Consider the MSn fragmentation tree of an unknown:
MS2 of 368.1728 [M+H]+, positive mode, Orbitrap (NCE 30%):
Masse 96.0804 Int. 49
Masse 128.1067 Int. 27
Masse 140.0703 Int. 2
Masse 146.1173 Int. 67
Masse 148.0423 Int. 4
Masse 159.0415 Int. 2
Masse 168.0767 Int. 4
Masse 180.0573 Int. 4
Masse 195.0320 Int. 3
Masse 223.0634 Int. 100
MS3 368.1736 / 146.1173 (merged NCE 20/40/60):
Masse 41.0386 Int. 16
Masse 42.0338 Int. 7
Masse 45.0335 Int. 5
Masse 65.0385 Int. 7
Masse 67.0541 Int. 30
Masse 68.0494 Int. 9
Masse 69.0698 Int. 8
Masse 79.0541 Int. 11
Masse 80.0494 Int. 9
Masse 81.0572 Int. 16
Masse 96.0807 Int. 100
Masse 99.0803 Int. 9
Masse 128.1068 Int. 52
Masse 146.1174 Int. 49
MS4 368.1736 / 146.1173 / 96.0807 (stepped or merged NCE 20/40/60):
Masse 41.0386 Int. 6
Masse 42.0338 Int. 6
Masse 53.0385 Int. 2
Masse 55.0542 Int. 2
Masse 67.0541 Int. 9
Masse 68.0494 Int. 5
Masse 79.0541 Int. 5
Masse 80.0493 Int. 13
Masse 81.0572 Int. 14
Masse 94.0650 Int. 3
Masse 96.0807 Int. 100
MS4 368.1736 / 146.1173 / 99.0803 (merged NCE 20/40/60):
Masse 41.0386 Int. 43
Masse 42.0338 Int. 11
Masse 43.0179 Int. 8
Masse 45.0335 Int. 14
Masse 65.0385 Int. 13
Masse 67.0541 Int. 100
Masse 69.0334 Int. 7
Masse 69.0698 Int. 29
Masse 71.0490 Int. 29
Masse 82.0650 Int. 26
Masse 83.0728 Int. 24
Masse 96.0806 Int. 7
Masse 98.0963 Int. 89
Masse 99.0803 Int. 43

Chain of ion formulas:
C18H27ClN3O3+, minus C11H11ClN2O gives C7H16NO2+, minus CH6O2 gives C6H10N+
C18H27ClN3O3+, minus C11H11ClN2O gives C7H16NO2+, minus CH5NO gives C6H11O+
{"formula": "C18H26ClN3O3", "smiles": "COCC1(O)CCN(C(=O)NC2CCN(c3cccc(Cl)c3)C2)CC1"}
